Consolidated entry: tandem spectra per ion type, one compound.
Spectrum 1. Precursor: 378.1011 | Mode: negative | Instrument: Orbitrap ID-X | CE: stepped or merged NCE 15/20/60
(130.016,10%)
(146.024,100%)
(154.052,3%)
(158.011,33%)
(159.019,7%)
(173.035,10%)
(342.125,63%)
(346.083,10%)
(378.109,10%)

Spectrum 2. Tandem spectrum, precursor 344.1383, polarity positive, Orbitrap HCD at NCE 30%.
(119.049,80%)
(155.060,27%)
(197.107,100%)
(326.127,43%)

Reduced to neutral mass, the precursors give 343.1317 from 378.1011 as [M+Cl]-; 343.1310 from 344.1383 as [M+H]+.
- Formula: C21H17N3O2
- Base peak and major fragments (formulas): from the [M+H]+ precursor, 326.127 C21H16N3O+; 197.107 C13H13N2+; 155.060 C10H7N2+
- 2D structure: N#Cc1ccc2[nH]cc(CCCCN3C(=O)c4ccccc4C3=O)c2c1
- Compound: 3-(4-(1,3-dioxoisoindolin-2-yl)butyl)-1H-indole-5-carbonitrile
